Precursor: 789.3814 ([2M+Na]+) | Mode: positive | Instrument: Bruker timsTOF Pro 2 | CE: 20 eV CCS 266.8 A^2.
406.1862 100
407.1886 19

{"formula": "C20H25N5O3", "precursor_ion": "C40H50N10NaO6+"}
